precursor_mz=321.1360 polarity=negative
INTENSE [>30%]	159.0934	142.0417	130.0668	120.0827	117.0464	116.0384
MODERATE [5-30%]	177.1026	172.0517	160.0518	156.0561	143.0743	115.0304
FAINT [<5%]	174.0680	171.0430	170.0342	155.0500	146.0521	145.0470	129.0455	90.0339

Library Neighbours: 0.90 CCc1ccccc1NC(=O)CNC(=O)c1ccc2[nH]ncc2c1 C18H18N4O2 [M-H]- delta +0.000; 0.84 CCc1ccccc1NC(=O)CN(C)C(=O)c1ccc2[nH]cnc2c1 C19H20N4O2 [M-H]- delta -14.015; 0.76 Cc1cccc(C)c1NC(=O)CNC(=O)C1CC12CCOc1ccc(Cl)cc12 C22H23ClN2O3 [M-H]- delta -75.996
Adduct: [M-H]-
Candidate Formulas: C18H18N4O2 (+0.9 ppm), C12H24Cl2N6 (-2.1 ppm), C7H21ClF2N8O2 (-3.5 ppm), C15H24F2O3S (+5.8 ppm), C13H24FN2O4P (-7.7 ppm); 40 CHNOPSFCl formulas within 10 ppm
Formula: C18H18N4O2
Precursor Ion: C18H17N4O2-
Smiles: Cc1cccc(C)c1NC(=O)CNC(=O)c1ccc2[nH]ncc2c1
Instrument: Bruker timsTOF Pro 2
Collision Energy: 60 eV
Ccs: 185.2
